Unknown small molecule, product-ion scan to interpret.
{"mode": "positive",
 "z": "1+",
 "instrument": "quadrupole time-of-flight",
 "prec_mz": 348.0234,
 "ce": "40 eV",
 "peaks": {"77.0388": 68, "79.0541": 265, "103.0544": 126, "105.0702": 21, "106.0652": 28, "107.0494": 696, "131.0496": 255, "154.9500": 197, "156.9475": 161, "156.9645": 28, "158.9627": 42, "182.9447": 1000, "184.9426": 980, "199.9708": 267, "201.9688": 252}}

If [M+H]+ is correct, the neutral compound is 348.0234 - 1.0073 = 347.0161 Da.
Elemental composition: C16H14BrNO3, +1.2 ppm, RDBE 10.
The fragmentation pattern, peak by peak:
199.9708 C7H7BrNO+, loss of C9H8O2
182.9447 C7H4BrO+, loss of C9H11NO2
154.9500 C6H4Br+, loss of C10H11NO3
131.0496 C9H7O+, loss of C7H8BrNO2
107.0494 C7H7O+, loss of C9H8BrNO2
103.0544 C8H7+, loss of C8H8BrNO3
79.0541 C6H7+, loss of C10H8BrNO3
77.0388 C6H5+, loss of C10H10BrNO3; phenyl
Bond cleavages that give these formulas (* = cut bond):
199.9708 *NC(=O)c1ccccc1Br
182.9447 *C(=O)c1ccccc1Br
154.9500 *c1ccccc1Br
131.0496 *C(=O)CC(*)c1ccccc1
What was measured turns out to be c1(C(CC(=O)O)NC(=O)c2ccccc2Br)ccccc1, i.e. C16H14BrNO3.
